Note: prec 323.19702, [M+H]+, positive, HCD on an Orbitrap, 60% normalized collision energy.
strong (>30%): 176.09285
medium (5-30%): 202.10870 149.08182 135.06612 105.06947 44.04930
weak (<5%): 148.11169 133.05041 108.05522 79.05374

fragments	202.10870 C10H12N5+; 176.09285 C8H10N5+; 105.06947 C8H9+
formula	C18H22N6
smiles	Cn1cnc2c(N3CCN(CCc4ccccc4)CC3)ncnc21
